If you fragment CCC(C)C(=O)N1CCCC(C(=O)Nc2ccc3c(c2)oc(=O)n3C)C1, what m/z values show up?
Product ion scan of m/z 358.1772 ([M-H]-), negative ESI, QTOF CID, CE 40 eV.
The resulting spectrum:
large, over 30% at m/z 175.015 [C8H3N2O3-]	274.120 [C14H16N3O3-]	126.093 [C7H12NO-]	148.028 [C7H4N2O2-]	163.051 [C8H7N2O2-].
medium, 5 to 30% at m/z 358.178 [C19H24N3O4-]	259.098	101.061.
